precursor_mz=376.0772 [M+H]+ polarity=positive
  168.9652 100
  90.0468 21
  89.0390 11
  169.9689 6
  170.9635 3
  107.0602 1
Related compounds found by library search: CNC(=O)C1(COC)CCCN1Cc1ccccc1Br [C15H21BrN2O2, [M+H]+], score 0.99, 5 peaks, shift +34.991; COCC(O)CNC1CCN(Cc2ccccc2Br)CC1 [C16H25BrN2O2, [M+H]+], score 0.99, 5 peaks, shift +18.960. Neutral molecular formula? C16H18BrN5O. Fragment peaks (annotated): 168.9652 C7H6Br+; 90.0468 C7H6+; 89.0390 C7H5+. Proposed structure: NC(=O)c1cncc(N2CCN(Cc3ccc(Br)cc3)CC2)n1. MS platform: Bruker timsTOF Pro 2. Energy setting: 60 eV. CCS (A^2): 179.4.
